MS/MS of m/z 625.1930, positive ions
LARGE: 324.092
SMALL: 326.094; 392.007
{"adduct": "[2M+Na]+", "neutral_mass": "301.1027", "formula": "C16H13F2N3O", "precursor_ion": "C32H26F4N6NaO2+", "fragments": "324.092 C16H13F2N3NaO+", "instrument": "Bruker timsTOF Pro 2", "collision_energy": "60 eV", "ccs": "227.0"}
